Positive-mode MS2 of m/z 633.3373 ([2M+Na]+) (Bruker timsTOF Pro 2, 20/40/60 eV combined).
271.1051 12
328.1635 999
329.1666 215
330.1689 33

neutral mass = 305.1739
formula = C16H23N3O3
fragments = 328.1635 C16H23N3NaO3+
groups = amide; urea; benzene ring
smiles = CCOc1ccc(CC(CNC(=O)NC2CC2)C(N)=O)cc1
